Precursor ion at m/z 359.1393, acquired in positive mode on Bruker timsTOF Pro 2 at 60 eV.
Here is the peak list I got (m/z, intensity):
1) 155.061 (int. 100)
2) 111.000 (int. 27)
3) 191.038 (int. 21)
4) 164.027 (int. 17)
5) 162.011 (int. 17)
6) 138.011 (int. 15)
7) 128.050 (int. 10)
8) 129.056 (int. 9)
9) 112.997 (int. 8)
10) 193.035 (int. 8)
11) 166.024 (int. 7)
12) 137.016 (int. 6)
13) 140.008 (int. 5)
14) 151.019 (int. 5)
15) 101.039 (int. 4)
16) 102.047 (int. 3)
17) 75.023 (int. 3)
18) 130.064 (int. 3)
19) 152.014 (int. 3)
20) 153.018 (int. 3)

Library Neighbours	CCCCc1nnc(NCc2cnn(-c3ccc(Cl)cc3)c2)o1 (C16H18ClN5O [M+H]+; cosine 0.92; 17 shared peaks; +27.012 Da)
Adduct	[M+H]+
Formula	C17H19ClN6O
Fragments	191.038 C10H8ClN2+; 155.061 C10H7N2+; 111.000 C6H4Cl+
Smiles	C1C(OC)C(c2c[nH]nn2)CN1Cc1cnn(-c2ccc(Cl)cc2)c1
